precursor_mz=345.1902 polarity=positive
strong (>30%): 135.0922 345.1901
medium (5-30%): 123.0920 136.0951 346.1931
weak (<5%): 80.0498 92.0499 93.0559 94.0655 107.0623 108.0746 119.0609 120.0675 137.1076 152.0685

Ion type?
[M+H]+
What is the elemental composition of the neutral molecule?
C16H23F3N4O
2D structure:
CC(=O)N1CC(NCc2cnccc2N(C)C)CCC1C(F)(F)F
MS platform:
Bruker timsTOF Pro 2
CE:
stepped 20/40/60 eV
Collision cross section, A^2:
174.9
